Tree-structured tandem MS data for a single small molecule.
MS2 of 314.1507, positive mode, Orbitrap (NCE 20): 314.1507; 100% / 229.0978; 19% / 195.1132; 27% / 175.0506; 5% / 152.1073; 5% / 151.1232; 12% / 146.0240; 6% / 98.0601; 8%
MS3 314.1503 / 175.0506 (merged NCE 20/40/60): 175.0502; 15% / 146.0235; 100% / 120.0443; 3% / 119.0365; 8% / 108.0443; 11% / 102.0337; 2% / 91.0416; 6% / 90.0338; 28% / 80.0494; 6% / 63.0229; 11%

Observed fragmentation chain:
C17H20N3O3+, minus C8H13NO gives C9H7N2O2+
Which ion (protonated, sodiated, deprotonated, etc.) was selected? [M+H]+
Assigned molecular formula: C17H19N3O3
Putative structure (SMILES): O=C(c1cc2ncccc2o1)N1CCCC(N2CCCC2=O)C1
